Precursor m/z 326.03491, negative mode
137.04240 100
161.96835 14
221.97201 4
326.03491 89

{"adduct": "[M-H]-", "formula": "C14H17NO2S3", "precursor_ion": "C14H16NO2S3-", "smiles": "Cc1ccccc1CSCCNS(=O)(=O)c1cccs1", "instrument": "Orbitrap ID-X", "collision_energy": "NCE 20%"}
